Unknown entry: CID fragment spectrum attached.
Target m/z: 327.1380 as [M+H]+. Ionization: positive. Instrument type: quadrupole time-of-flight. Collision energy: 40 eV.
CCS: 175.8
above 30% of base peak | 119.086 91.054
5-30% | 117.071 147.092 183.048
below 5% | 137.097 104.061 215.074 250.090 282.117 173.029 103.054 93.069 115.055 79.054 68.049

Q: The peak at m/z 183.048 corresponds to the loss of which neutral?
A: C6H12N2O2
Q: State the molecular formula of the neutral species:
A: C15H22N2O4S
Q: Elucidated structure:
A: COC1CC(C(N)=O)N(S(=O)(=O)c2cccc(C(C)C)c2)C1
